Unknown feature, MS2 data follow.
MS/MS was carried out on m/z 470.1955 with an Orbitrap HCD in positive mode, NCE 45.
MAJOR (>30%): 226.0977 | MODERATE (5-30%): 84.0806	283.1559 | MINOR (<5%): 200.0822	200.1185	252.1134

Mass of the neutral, [M+H]+ basis: 470.1955 - 1.0073 = 469.1882 Da
Formula: C24H28ClN5O3, +0.3 ppm, RDBE 13 (one of 110 candidates at 5 ppm).
Reading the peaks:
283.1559 C16H19N4O+, loss of C8H10ClNO2
252.1134 C15H14N3O+, loss of C9H15ClN2O2
226.0977 C13H12N3O+, loss of C11H17ClN2O2
200.1185 C12H14N3+, loss of C12H15ClN2O3
84.0806 C5H10N+, loss of C19H19ClN4O3
Fragment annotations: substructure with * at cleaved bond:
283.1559 *C(=O)Nc1ccc2nc(N3CCN(C)CC3)cc(C)c2c1
84.0806 *CCN(C)CC*
Classification: Organoheterocyclic compounds > Diazinanes > Piperazines
Note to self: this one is CN1CCN(c2cc(C)c3cc(NC(=O)Nc4cc(Cl)c(OC)cc4OC)ccc3n2)CC1, C24H28ClN5O3.
